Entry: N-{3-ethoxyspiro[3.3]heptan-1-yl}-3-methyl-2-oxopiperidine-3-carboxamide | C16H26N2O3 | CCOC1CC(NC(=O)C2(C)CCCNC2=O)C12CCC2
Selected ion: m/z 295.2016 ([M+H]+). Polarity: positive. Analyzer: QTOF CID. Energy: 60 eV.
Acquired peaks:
large: 77.039 84.081
medium: 82.066 91.055 108.082 110.097
small: 80.050 81.072 86.060 93.070 94.066 95.073 98.059 170.098
